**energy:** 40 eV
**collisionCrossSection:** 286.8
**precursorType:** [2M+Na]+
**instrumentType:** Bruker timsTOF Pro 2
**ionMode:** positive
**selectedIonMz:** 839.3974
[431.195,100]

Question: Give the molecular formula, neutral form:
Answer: C24H28N2O4
Question: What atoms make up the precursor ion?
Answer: C48H56N4NaO8+
